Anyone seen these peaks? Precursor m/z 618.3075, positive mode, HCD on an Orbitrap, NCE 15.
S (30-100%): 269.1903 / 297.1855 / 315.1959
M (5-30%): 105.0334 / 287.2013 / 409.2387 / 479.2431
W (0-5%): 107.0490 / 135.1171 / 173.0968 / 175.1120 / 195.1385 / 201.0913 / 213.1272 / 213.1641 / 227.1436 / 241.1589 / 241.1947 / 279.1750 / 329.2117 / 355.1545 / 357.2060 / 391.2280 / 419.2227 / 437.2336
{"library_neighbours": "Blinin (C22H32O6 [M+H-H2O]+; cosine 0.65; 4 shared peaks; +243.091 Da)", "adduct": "[M+NH4]+", "formula": "C36H40O8", "fragments": "479.2431 C29H35O6+, 315.1959 C20H27O3+, 297.1855 C20H25O2+", "smiles": "CC(=O)OC12CC(C)C(OC(=O)c3ccccc3)C1C=C(C)C(OC(=O)c1ccccc1)CC(=O)C(C)(C)C=CC(C)C2=O"}
